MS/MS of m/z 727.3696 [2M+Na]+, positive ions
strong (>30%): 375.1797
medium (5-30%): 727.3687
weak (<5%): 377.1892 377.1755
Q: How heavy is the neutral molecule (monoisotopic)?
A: 352.1899
Q: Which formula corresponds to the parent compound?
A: C20H24N4O2
Q: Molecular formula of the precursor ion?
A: C40H48N8NaO4+
Q: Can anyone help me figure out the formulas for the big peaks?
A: 375.1797 C20H24N4NaO2+
Q: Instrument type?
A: Bruker timsTOF Pro 2
Q: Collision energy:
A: 20 eV
Q: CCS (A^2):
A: 282.9
